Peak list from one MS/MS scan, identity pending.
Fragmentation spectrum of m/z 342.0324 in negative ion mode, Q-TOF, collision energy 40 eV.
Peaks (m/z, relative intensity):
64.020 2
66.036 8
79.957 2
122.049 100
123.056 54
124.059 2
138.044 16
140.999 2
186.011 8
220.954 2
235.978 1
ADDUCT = [M-H]-
FORMULA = C13H14ClN3O4S
SMILES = N(c1ccc(OC)c(Cl)c1)S(=O)(=O)c1c[nH]c(C(=O)NC)c1
